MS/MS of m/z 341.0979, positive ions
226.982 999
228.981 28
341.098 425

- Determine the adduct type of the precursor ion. [M+H]+
- MONOISOTOPIC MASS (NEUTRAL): 340.0899
- Identify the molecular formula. C14H21BrN4O
- Major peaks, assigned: 226.982 C8H8BrN2O+
- What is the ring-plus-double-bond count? 6
- Translate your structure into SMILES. CC1CN(C(=O)c2cc(Br)cnc2N(C)C)CC(C)N1
- Instrument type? Bruker timsTOF Pro 2
- Which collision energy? 20 eV
- CCS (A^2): 170.3
